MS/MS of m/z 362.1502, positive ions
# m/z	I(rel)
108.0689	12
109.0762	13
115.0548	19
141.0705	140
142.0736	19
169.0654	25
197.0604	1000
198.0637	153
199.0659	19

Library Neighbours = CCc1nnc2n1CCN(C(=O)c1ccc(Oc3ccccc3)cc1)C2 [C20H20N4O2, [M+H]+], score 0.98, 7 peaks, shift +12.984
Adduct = [M+H]+
Candidate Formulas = C21H19N3O3 (+0.8 ppm), C13H29ClFN3OS2 (+1.3 ppm), C18H26ClF2NS (-3.7 ppm), C11H20ClF4N7 (+6.8 ppm), C9H25FN7O3PS (-8.9 ppm); 80 CHNOPSFCl formulas within 10 ppm
Formula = C21H19N3O3
Precursor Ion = C21H20N3O3+
Smiles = O=C(CNC(=O)c1ccc(Oc2ccccc2)cc1)NCc1ccncc1
Instrument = Bruker timsTOF Pro 2
Collision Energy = 40 eV
Ccs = 200.8
